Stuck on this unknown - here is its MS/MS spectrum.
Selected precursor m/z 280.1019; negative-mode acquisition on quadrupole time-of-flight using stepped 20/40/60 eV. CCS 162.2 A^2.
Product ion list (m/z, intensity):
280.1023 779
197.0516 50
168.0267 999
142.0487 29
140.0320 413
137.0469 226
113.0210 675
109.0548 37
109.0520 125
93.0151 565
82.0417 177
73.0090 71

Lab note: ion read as [M-H]-, so M = 280.1019 + 1.0073 = 281.1092 Da.
Note: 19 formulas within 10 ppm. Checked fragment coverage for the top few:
C7H19N7OS2 -0.3 ppm, 53%
C12H13F2N5O +1.3 ppm, 91%
C9H14F3N5O2 -2.8 ppm, 61%
Fragment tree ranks C12H13F2N5O first (+1.3 ppm, RDBE 8).
So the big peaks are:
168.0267 C8H4F2NO-, loss of C4H8N4
140.0320 C7H4F2N-, loss of C5H8N4O
137.0469 C5H5N4O-, loss of C7H7F2N
113.0210 C6H3F2-, loss of C6H9N5O
109.0520 C4H5N4-, loss of C8H7F2NO
93.0151 C6H2F-, loss of C6H10FN5O
Identification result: 1-[(3,5-difluorophenyl)methyl]-3-[(1-methyl-1H-1,2,4-triazol-5-yl)methyl]urea (C12H13F2N5O) with SMILES Cn1ncnc1CNC(=O)NCc1cc(F)cc(F)c1.
